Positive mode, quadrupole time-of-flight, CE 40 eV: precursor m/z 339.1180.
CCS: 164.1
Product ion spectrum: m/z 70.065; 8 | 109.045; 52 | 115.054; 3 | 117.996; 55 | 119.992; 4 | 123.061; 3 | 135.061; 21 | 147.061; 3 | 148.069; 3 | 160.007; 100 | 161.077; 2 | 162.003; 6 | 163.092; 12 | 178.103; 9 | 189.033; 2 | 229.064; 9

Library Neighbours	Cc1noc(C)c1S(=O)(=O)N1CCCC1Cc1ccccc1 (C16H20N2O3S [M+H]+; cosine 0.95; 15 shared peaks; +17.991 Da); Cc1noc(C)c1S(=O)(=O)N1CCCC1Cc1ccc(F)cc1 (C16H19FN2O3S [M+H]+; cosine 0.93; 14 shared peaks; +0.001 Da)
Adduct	[M+H]+
Neutral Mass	338.1100
Candidate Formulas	C16H19FN2O3S (+2.0 ppm), C15H21ClF2O4 (+3.2 ppm), C14H21F2O5P (+3.7 ppm); 83 CHNOPSFCl formulas within 10 ppm
Formula	C16H19FN2O3S
Fragments	229.064 C9H13N2O3S+, 178.103 C11H13FN+, 163.092 C11H12F+, 160.007 C5H6NO3S+, 135.061 C9H8F+, 117.996 C3H4NO2S+, 109.045 C7H6F+, 70.065 C4H8N+
Smiles	O=S(=O)(c1c(C)noc1C)N1CCCC1Cc1cccc(F)c1
